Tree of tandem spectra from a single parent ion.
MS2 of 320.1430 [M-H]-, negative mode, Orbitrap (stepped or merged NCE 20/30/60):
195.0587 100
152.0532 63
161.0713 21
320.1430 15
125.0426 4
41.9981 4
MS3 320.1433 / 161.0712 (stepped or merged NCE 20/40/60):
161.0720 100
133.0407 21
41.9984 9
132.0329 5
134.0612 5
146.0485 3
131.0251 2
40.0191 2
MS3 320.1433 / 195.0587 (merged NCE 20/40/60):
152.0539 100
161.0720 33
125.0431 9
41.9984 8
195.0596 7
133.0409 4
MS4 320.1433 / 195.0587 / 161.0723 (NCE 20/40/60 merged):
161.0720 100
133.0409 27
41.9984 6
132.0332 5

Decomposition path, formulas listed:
C16H22N3O2S-, minus C7H11NO gives C9H11N2OS-, minus H2S gives C9H9N2O-
formula	C16H23N3O2S
smiles	NC(=O)c1c(NC(=O)NC2CCCCC2)sc2c1CCCC2
name	2-{[(cyclohexylamino)carbonyl]amino}-4,5,6,7-tetrahydro-1-benzothiophene-3-carboxamide
